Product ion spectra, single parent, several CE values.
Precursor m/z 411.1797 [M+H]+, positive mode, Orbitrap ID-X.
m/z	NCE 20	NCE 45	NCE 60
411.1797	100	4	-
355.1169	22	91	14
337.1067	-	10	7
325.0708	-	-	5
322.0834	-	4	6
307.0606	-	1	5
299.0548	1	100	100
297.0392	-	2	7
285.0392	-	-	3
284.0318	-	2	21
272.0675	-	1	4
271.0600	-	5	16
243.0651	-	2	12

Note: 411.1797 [C24H27O6+] is the top peak at low CE, replaced by 299.0548 [C16H11O6+] once the energy is high.
FRAGMENTS: 355.1169 C20H19O6+; 337.1067 C20H17O5+; 299.0548 C16H11O6+; 284.0318 C15H8O6+; 271.0600 C15H11O5+; 243.0651 C14H11O4+
FORMULA: C24H26O6
CLASS: Benzopyrans
NAME: 3-isomangostin
SMILES: COc1c(O)cc2oc3cc4c(c(O)c3c(=O)c2c1CC=C(C)C)CCC(C)(C)O4
